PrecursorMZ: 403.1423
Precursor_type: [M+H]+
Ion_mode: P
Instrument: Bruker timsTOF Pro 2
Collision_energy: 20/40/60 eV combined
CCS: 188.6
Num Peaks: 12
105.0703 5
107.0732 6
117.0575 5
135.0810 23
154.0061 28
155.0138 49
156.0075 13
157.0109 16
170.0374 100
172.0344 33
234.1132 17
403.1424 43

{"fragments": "234.1132 C13H16NO3+, 170.0374 C8H9ClNO+, 154.0061 C7H5ClNO+, 135.0810 C9H11O+, 117.0575 C8H7N+, 107.0732 C7H9N+, 105.0703 C8H9+", "formula": "C21H23ClN2O4", "rdbe": "11", "groups": "amide; lactam; methoxy; benzene ring; aryl chloride", "name": "1-(5-chloro-2-methoxyphenyl)-N-[2-(4-methoxyphenyl)ethyl]-5-oxopyrrolidine-3-carboxamide", "smiles": "COc1ccc(CCNC(=O)C2CC(=O)N(c3cc(Cl)ccc3OC)C2)cc1"}
